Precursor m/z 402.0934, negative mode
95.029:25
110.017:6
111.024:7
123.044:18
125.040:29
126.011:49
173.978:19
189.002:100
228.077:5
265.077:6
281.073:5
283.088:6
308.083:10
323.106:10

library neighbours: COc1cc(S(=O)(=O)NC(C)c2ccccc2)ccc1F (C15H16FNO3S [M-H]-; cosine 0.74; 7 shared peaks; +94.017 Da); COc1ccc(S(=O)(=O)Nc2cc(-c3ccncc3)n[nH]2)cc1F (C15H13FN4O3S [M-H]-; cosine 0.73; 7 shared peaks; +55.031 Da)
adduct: [M-H]-
formula: C19H18FN3O4S
smiles: COc1ccc(-c2ccc(C)c(NS(=O)(=O)c3ccc(OC)c(F)c3)c2)nn1
instrument: Orbitrap ID-X
collision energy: NCE 45%
